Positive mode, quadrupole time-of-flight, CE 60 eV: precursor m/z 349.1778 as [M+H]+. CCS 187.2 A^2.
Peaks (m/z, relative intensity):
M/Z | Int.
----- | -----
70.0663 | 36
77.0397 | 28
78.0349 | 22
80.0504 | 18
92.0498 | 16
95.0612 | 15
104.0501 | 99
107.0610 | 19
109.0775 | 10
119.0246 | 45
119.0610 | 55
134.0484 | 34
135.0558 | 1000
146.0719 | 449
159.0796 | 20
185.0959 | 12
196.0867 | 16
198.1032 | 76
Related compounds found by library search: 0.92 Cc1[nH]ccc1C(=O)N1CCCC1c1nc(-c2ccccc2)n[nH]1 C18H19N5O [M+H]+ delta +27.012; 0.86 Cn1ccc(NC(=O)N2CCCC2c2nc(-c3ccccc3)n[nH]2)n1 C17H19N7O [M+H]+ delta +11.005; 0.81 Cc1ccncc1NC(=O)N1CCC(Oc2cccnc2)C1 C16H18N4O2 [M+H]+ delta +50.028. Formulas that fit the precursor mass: C16H29FN2OS2 (0.0 ppm), C19H20N6O (+1.9 ppm), C13H24F4N2O4 (+9.5 ppm); 54 CHNOPSFCl formulas within 10 ppm. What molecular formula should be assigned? C19H20N6O. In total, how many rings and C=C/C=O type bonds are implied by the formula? 13. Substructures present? urea, benzene ring, pyridine, pyrrolidine. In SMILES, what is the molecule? Cc1cc(NC(=O)N2CCCC2c2nc(-c3ccccc3)n[nH]2)ccn1.
